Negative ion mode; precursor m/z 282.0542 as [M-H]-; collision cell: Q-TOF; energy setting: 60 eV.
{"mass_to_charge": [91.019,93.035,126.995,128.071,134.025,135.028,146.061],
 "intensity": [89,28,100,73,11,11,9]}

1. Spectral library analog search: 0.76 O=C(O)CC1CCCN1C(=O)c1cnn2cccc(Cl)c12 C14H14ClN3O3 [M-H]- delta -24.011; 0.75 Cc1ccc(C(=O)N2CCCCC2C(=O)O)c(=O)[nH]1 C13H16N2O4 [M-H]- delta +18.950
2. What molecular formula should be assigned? C13H14ClNO4
3. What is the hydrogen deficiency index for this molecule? 7
4. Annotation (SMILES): C1(C(=O)O)CCCC1NC(=O)c1ccc(O)c(Cl)c1
